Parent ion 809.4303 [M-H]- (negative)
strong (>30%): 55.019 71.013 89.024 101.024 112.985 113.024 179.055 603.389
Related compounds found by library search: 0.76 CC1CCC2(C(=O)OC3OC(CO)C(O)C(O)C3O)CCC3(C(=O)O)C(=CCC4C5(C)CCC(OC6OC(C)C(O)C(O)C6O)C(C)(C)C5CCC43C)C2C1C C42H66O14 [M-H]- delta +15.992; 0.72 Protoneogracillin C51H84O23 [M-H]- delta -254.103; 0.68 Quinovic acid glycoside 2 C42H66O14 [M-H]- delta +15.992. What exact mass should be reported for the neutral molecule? 810.4402. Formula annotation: C42H66O15. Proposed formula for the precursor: C42H65O15-. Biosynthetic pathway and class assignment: Terpenoids / Triterpenoids / Ursane and Taraxastane triterpenoids. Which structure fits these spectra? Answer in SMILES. CC1CCC2(C(=O)OC3OC(CO)C(O)C(O)C3O)CCC3(C(=O)O)C(=CCC4C5(C)CCC(OC6OC(CO)C(O)C(O)C6O)C(C)(C)C5CCC43C)C2C1C. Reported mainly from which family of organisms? Rubiaceae. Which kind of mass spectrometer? Orbitrap ID-X, MSn scans merged into one pseudo-MS2. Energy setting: stepped or merged NCE 20/30/40/60.
